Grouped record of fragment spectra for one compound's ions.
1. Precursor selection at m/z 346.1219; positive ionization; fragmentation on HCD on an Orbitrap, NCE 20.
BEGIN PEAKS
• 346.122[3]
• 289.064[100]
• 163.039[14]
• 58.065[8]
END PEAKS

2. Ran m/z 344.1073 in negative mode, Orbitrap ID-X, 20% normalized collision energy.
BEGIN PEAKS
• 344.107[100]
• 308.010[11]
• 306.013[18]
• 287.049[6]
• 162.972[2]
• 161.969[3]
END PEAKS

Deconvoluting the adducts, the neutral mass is 345.1146 from 346.1219 as [M+H]+, 345.1146 from 344.1073 as [M-H]-.
Question: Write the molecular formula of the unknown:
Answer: C17H19N3O3S
Question: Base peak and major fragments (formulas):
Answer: from the [M-H]- precursor, 287.049 C14H11N2O3S-
Question: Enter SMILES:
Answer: CCN1CCc2nc(NC(=O)c3ccc(C(=O)OC)cc3)sc2C1
Question: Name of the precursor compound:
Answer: METHYL 4-({5-ETHYL-4H,5H,6H,7H-[1,3]THIAZOLO[5,4-C]PYRIDIN-2-YL}CARBAMOYL)BENZOATE
